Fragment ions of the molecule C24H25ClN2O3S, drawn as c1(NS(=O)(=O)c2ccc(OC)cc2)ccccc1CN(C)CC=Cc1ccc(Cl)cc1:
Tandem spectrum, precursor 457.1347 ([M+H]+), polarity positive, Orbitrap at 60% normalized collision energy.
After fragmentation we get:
strong (>30%): 115.054 116.062 151.031
medium (5-30%): 133.064 180.081 181.088 212.107
weak (<5%): 143.060 196.076 197.083
